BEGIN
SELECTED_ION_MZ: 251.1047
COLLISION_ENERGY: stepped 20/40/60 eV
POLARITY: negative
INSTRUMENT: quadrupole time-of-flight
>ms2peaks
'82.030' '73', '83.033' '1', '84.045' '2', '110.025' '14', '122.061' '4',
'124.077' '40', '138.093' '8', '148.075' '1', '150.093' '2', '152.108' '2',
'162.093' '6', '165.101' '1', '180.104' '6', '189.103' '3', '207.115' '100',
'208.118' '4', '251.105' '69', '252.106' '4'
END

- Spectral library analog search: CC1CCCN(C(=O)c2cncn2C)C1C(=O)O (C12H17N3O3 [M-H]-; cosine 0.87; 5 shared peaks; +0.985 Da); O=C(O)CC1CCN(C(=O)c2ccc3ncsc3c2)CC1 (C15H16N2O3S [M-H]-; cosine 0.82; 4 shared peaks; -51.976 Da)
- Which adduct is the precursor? [M-H]-
- neutral_monoisotopic_mass: 252.1110
- Formulas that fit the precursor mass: C12H16N2O4 (+3.8 ppm), C10H18F2N2OS (+4.7 ppm), C10H13FN6O (-6.0 ppm), C7H17ClN6O2 (+7.2 ppm); 15 CHNOPSFCl formulas within 10 ppm
- Molecular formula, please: C12H16N2O4
- From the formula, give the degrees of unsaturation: 6
- What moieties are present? carboxylic acid, amide, piperidine
- Putative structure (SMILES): Cc1ncoc1C(=O)N1CCCC(C)C1C(=O)O
